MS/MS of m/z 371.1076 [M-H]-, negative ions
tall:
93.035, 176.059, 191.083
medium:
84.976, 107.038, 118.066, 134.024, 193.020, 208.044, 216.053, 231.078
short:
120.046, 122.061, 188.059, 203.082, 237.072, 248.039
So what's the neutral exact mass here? 372.1144. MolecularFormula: C19H20N2O4S. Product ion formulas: 208.044 C10H10NO2S-, 191.083 C10H11N2O2-, 176.059 C9H8N2O2-, 107.038 C6H5NO-, 93.035 C6H5O-. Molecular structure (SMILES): COc1ccc(NC(=O)C2CSCN2C(=O)COc2ccccc2)cc1. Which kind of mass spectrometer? Bruker timsTOF Pro 2. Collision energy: 40 eV. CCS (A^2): 191.1.
